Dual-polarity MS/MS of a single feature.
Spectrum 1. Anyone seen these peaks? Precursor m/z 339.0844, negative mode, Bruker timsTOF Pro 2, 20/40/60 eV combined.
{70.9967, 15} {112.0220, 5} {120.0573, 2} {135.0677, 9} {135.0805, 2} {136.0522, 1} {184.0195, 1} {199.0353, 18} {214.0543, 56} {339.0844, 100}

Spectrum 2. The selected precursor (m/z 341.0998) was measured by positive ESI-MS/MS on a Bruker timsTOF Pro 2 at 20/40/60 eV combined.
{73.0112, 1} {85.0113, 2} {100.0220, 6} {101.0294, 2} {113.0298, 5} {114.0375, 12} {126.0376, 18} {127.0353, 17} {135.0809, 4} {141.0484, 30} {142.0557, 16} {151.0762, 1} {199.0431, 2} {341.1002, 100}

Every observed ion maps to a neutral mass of 340.0917 from 339.0844 as [M-H]-; 340.0925 from 341.0998 as [M+H]+.
Q: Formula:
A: C15H20N2O3S2
Q: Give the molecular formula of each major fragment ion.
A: from the [M+H]+ precursor, 142.0557 C6H10N2S+, 141.0484 C6H9N2S+, 126.0376 C6H8NS+, 114.0375 C5H8NS+, 100.0220 C4H6NS+
Q: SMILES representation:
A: COc1cc(C)c(S(=O)(=O)NCc2sc(C)nc2C)cc1C
